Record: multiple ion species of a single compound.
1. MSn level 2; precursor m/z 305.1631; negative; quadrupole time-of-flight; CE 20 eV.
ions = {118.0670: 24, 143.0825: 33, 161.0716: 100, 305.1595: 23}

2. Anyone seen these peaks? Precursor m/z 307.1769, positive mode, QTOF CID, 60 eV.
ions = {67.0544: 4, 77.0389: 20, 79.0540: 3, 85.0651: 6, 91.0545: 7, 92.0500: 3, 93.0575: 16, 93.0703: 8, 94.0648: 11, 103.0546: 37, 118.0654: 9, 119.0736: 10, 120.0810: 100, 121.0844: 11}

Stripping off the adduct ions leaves 306.1704 from 305.1631 as [M-H]-, 306.1696 from 307.1769 as [M+H]+.
What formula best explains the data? C15H22N4O3. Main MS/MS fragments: from the [M-H]- precursor, 161.0716 C9H9N2O-, 143.0825 C6H11N2O2-, 118.0670 C8H8N-. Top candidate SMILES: CC(NC(=O)NCC1CCCO1)c1ccc(NC(N)=O)cc1.
